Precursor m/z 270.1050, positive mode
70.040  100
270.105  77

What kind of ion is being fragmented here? [M+H]+
Theoretical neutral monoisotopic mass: 269.0976
Which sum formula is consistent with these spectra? C12H13F2N3O2
Best-matching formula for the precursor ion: C12H14F2N3O2+
Annotated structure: CC(O)C(O)(Cn1cncn1)c1ccc(F)cc1F
MS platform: Orbitrap ID-X
Energy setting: NCE 20
